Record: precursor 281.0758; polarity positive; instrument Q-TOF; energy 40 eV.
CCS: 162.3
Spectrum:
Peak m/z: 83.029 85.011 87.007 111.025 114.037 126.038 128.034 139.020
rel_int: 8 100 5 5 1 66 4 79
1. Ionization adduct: [M+H]+
2. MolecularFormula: C13H13FN2O2S
3. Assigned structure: c1(C)sc(C)nc1CNC(=O)c1ccc(O)cc1F
4. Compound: N-[(2,5-dimethyl-1,3-thiazol-4-yl)methyl]-2-fluoro-4-hydroxybenzamide
